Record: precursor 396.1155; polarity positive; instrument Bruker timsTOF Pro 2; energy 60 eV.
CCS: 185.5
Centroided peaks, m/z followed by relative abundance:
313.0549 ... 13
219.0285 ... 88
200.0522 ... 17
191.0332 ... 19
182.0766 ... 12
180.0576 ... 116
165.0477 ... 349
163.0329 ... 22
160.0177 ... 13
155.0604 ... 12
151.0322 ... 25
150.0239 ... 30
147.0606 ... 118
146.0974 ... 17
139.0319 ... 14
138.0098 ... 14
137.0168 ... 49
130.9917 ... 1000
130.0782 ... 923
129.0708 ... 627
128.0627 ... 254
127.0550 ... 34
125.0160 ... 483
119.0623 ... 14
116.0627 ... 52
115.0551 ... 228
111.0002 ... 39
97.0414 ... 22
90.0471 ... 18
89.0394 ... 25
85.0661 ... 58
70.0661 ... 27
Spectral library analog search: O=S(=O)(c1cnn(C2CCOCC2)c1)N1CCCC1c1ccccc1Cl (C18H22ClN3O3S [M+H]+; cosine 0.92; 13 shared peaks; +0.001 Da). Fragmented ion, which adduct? [M+H]+. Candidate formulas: C10H24Cl2FN7O2S (+2.3 ppm), C18H22ClN3O3S (+3.0 ppm), C11H16F3N9O2S (-4.4 ppm), C20H17N3O6 (-8.9 ppm); 164 CHNOPSFCl formulas within 10 ppm. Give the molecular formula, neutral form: C18H22ClN3O3S. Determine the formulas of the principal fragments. 180.0576 C10H11ClN+; 130.9917 C3H3N2O2S+; 130.0782 C10H10+; 129.0708 C10H9+; 128.0627 C10H8+; 125.0160 C7H6Cl+; 115.0551 C9H7+; 85.0661 C5H9O+. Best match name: 4-{[2-(3-chlorophenyl)pyrrolidin-1-yl]sulfonyl}-1-(oxan-4-yl)-1H-pyrazole. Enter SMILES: c1(C2CCCN2S(=O)(=O)c2cnn(C3CCOCC3)c2)cccc(Cl)c1.
